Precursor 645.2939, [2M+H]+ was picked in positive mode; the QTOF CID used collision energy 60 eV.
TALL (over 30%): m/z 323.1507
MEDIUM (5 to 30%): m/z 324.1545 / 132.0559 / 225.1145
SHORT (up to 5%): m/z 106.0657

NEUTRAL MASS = 322.1430
FORMULA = C18H18N4O2
FRAGMENTS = 323.1507 C18H19N4O2+, 225.1145 C13H13N4+, 132.0559 C7H6N3+
SMILES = O=C(Nc1ccc(Cc2nnc3ccccn23)cc1)C1CCCO1
NAME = N-[4-({[1,2,4]triazolo[4,3-a]pyridin-3-yl}methyl)phenyl]oxolane-2-carboxamide
